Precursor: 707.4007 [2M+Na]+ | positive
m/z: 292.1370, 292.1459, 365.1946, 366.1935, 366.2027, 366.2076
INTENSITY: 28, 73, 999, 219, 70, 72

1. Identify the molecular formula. C19H26N4O2
2. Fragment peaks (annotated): 365.1946 C19H26N4NaO2+; 292.1459 C18H18N3O+
3. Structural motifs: amide, alcohol, tertiary amine, benzene ring, piperidine, pyrazole
4. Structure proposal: CNC(=O)CC1(O)CCCN(Cc2ccnn2-c2ccccc2C)C1
5. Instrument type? Bruker timsTOF Pro 2
6. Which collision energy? 60 eV
7. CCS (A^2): 254.3
